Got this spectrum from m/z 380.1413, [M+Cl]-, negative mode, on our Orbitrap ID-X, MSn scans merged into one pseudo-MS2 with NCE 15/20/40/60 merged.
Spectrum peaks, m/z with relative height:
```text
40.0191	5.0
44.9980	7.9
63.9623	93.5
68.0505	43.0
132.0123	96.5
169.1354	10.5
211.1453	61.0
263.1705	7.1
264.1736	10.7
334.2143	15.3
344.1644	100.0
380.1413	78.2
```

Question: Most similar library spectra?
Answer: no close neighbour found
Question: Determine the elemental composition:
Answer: C15H27N3O4S
Question: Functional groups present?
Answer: amide, lactam, sulfonamide, piperazine
Question: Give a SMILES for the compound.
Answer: CC(C)N1C(=O)CN(C(=O)CC2(C)CCS(=O)(=O)N2)CC1(C)C
